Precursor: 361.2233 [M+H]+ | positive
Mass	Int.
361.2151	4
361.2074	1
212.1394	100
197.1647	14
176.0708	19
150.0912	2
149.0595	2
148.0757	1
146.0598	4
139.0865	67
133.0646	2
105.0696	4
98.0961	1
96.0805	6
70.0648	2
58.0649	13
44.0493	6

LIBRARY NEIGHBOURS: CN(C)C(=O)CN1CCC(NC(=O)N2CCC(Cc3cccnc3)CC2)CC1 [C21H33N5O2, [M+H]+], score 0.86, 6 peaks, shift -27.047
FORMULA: C19H28N4O3
RDBE: 8
SMILES: COc1cccc2c1CN(C(=O)NC1CCN(CC(=O)N(C)C)CC1)C2
INSTRUMENT: Orbitrap ID-X
COLLISION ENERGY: NCE 15/20/60 merged
